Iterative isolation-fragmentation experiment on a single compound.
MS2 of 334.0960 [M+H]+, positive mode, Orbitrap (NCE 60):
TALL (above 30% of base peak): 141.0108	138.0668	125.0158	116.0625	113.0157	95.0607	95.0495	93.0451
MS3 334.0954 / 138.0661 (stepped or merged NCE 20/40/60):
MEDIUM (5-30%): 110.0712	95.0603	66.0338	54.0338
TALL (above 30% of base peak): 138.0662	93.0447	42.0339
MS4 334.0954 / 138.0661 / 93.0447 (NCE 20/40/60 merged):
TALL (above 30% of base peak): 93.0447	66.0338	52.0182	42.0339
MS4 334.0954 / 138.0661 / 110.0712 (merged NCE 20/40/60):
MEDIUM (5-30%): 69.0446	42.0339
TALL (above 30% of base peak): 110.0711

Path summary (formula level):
C16H17ClN3O3+, minus C10H9ClO2 gives C6H8N3O+, minus CH3NO gives C5H5N2+
C16H17ClN3O3+, minus C10H9ClO2 gives C6H8N3O+, minus CO gives C5H8N3+
Q: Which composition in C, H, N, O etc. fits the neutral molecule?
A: C16H16ClN3O3
Q: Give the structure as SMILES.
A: CCC(NC(=O)c1ccnc(C)n1)(C(=O)O)c1ccc(Cl)cc1
